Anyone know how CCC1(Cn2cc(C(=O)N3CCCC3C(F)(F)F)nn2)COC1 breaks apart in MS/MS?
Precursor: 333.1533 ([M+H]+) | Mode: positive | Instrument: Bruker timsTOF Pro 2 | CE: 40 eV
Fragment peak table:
{"mz_array": [79.055, 81.070, 82.029, 84.045, 96.020, 98.021, 99.081, 108.081, 123.042, 138.053, 140.068, 152.069, 164.069, 166.048, 168.102, 187.069, 192.064, 194.093, 207.074, 333.154],
 "intensity_array": [18, 29, 18, 18, 32, 16, 21, 17, 21, 37, 100, 47, 21, 45, 58, 17, 16, 40, 44, 24],
 "ion": ["", "C6H9+", "C4H4NO+", "C4H6NO+", "C3H2N3O+", "C2H3F3N+", "C6H11O+", "", "C5H6F3+", "C5H7F3N+", "C5H9F3N+", "", "", "C6H7F3NO+", "", "", "", "C9H12N3O2+", "", "C14H20F3N4O2+"]}
Ion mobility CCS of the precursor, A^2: 171.2
